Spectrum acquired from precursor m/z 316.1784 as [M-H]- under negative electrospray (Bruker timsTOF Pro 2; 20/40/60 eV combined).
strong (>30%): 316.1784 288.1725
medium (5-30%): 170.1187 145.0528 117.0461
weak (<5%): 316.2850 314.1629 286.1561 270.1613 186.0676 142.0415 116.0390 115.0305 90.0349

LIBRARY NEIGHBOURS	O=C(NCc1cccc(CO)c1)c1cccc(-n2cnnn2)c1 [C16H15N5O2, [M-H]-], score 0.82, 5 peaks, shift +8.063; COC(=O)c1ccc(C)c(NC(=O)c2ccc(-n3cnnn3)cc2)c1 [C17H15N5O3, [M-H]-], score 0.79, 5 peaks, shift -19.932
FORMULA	C16H23N5O2
FRAGMENTS	170.1187 C9H16NO2-, 145.0528 C7H5N4-, 117.0461 C7H5N2-
SMILES	CC(C)(C)CCC(CO)NC(=O)c1cncc(-n2ccnn2)c1
